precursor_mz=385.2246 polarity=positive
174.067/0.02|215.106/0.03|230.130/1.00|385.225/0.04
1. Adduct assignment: [M+H]+
2. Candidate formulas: C16H31F3N4OS (+0.7 ppm), C11H26F6N8 (-3.0 ppm), C21H28N4O3 (+3.1 ppm), C18H30ClFN6 (-8.1 ppm); 55 CHNOPSFCl formulas within 10 ppm
3. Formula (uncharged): C21H28N4O3
4. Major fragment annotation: 230.130 C13H16N3O+
5. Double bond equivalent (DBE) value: 10
6. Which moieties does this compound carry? amide; benzene ring; morpholine; imidazole
7. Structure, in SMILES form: Cn1c(C(C)(C)C)nc2cc(NC(=O)C(=O)N3CCOC4(CCC4)C3)ccc21
8. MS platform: Bruker timsTOF Pro 2
9. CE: 40 eV
10. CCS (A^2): 204.8
